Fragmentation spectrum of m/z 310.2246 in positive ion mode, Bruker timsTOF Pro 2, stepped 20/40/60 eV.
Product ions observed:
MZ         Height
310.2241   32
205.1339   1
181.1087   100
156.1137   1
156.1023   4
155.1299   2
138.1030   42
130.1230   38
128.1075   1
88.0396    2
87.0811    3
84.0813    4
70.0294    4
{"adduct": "[M+H]+", "formula": "C15H27N5O2", "groups": "urea; morpholine", "smiles": "O=C(NCc1n[nH]c(C(C)(C)C)n1)N1CCOC(C)(CC)C1"}
